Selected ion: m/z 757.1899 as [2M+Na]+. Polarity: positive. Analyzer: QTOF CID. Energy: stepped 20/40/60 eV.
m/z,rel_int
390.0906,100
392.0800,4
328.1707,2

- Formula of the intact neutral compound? C16H18FN3O4S
- DBE: 9
